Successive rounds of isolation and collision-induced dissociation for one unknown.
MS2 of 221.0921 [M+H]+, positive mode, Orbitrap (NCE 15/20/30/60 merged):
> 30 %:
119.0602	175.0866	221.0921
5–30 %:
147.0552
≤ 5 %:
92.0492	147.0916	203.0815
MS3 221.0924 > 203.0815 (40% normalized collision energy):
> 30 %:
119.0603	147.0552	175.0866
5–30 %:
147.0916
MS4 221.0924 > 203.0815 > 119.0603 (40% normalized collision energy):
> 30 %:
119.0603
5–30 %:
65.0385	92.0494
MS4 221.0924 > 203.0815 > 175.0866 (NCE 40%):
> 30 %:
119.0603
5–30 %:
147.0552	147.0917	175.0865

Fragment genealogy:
C11H13N2O3+ -(H2O)-> C11H11N2O2+ -(C4H4O2)-> C7H7N2+
C11H13N2O3+ -(H2O)-> C11H11N2O2+ -(CO)-> C10H11N2O+
Which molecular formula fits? C11H12N2O3
Predicted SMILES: CCn1c(=O)n(CC(=O)O)c2ccccc21
